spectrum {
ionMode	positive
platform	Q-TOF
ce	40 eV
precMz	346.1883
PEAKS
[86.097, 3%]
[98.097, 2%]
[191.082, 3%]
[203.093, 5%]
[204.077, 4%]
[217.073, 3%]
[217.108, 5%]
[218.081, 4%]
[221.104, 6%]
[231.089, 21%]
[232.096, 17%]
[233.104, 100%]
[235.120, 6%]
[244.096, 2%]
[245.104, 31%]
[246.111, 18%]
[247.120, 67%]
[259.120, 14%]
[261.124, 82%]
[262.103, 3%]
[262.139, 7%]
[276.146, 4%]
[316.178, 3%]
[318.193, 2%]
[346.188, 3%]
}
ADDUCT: [M+H]+
NEUTRAL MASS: 345.1801
FORMULA: C17H23N5O3
SMILES: COc1cc2nc(N3CCN(C(C)C)C(=O)C3)nc(N)c2cc1OC
NAME: 4-(4-amino-6,7-dimethoxyquinazolin-2-yl)-1-(propan-2-yl)piperazin-2-one
